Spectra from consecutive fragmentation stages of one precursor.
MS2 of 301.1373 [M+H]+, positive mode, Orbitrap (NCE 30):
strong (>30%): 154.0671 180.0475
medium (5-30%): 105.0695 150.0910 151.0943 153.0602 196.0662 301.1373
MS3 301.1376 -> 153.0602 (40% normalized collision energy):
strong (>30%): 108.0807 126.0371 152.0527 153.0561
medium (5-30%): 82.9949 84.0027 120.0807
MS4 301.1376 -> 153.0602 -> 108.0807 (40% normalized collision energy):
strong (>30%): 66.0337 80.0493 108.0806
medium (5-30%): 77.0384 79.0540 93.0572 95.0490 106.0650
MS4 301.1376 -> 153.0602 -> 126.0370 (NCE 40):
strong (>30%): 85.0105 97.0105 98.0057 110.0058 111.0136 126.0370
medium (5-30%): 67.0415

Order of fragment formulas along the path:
C17H21N2OS+ -(C9H10NO)-> C8H11NS+ -(CHS)-> C7H10N+
C17H21N2OS+ -(C9H10NO)-> C8H11NS+ -(C2H3)-> C6H8NS+
1. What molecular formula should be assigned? C17H20N2OS
2. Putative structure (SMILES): Cc1ccc(CNC(=O)c2cc3c(s2)N(C)CCC3)cc1
3. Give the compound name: 7-METHYL-N-[(4-METHYLPHENYL)METHYL]-4H,5H,6H,7H-THIENO[2,3-B]PYRIDINE-2-CARBOXAMIDE
